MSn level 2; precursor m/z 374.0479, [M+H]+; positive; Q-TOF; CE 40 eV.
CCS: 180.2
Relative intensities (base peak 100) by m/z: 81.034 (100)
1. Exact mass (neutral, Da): 373.0400
2. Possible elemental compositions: C16H12ClN5O2S (+1.6 ppm), C22H12FNS2 (+3.0 ppm), C14H8FN7O3S (+3.5 ppm), C9H15ClF3NO9 (+5.0 ppm); 162 CHNOPSFCl formulas within 10 ppm
3. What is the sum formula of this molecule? C16H12ClN5O2S
4. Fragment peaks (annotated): 81.034 C5H5O+
5. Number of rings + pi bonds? 13
6. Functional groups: thioether; benzene ring; furan; aryl chloride
7. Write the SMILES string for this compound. Clc1ccccc1-c1nc(CSc2nncn2Cc2ccco2)no1
